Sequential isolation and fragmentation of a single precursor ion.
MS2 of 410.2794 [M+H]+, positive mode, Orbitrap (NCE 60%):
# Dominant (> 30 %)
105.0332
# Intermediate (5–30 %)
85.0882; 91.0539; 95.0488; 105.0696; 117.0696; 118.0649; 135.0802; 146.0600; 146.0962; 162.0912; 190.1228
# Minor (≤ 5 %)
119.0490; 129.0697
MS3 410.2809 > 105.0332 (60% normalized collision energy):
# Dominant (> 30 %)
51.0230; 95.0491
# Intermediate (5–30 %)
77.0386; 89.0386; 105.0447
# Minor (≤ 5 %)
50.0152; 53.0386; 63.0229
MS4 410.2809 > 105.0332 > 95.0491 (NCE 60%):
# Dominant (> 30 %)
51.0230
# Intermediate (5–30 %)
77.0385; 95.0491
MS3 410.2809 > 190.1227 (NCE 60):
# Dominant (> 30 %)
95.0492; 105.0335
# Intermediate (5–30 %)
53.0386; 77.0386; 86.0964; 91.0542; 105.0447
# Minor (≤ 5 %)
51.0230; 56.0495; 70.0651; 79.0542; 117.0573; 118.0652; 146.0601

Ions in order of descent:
C25H36N3O2+ -(C18H31N3O)-> C7H5O+
C25H36N3O2+ -(C13H20N2O)-> C12H16NO+
Candidate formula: C25H35N3O2
Predicted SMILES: c1cc(C(=O)N(CCc2ccccc2OC)C2CCNC2)ccc1CN(CC)CC
